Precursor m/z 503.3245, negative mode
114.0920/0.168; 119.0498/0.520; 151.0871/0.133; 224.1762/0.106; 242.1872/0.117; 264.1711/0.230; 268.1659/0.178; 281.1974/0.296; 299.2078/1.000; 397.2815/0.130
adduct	[M-H]-
formula	C27H44N4O5
fragments	299.2078 C14H27N4O3-, 281.1974 C14H25N4O2-, 268.1659 C13H22N3O3-, 264.1711 C14H22N3O2-, 119.0498 C8H7O-
groups	amide, phenol, benzene ring
smiles	CCCCCC(=O)NC(Cc1ccc(O)cc1)C(=O)NC(C(=O)NCCCCCC(N)=O)C(C)CC
name	dihexa
instrument	Orbitrap ID-X
collision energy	NCE 45
